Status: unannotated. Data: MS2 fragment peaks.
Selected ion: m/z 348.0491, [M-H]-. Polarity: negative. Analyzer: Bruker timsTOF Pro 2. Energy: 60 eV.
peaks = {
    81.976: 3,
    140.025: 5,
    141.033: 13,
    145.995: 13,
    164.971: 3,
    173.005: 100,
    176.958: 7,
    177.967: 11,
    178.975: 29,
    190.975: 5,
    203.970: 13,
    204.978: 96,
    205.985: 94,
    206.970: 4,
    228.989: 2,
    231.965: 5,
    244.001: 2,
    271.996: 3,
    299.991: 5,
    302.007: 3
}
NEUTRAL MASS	349.0555
PRECURSOR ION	C15H14N3O3S2-
FORMULA	C15H15N3O3S2
RDBE	10
SMILES	CCOC1(C(=O)Nc2nc3ccc4scnc4c3s2)CCOC1
